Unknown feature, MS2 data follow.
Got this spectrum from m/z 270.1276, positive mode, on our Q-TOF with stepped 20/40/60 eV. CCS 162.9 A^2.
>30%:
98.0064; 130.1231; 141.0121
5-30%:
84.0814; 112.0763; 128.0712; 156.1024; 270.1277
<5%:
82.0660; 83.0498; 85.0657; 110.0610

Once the [M+H]+ adduct is accounted for, M = 270.1276 - 1.0073 = 269.1203 Da.
The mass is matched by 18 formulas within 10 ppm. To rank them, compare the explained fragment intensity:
C12H19N3O2S +2.0 ppm, 100%
C10H21FNO4P +4.1 ppm, 71%
C11H21ClFNO3 +3.4 ppm, 59%
C9H17F2N3O4 +6.0 ppm, 47%
No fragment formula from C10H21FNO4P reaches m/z 98.0064, yet C12H19N3O2S explains it as C4H4NS+.
The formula C12H19N3O2S best accounts for the observed fragments, at +2.0 ppm and RDBE 5.
Proposed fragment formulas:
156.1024 C8H14NO2+, loss of C4H6N2S
141.0121 C5H5N2OS+, loss of C7H15NO
130.1231 C7H16NO+, loss of C5H4N2OS
98.0064 C4H4NS+, loss of C8H16N2O2
84.0814 C5H10N+, loss of C7H10N2O2S
Possible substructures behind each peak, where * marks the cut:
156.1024 *C(=O)N1CCC(COCC)C1
141.0121 *C(=O)NCc1nccs1
130.1231 *N1CCC(COCC)C1
98.0064 *Cc1nccs1
Candidate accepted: CCOCC1CCN(C(=O)NCc2nccs2)C1, C12H19N3O2S.
